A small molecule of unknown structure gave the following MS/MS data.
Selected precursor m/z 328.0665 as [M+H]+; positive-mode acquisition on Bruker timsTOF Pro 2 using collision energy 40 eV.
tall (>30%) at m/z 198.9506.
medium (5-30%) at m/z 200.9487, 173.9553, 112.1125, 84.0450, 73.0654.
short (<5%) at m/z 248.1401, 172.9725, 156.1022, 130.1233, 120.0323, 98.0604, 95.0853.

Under [M+H]+, neutral M equals 328.0665 - 1.0073 = 327.0592 Da.
The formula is C13H18BrN3O2 (+3.0 ppm, RDBE 6).
How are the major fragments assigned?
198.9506 C6H4BrN2O+, loss of C7H15NO
130.1233 C7H16NO+, loss of C6H3BrN2O
112.1125 C7H14N+, loss of C6H5BrN2O2
84.0450 C4H6NO+, loss of C9H13BrN2O
73.0654 C4H9O+, loss of C9H10BrN3O
Result: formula C13H18BrN3O2, SMILES CC1CN(C(=O)Nc2ccncc2Br)CC(C)(C)O1
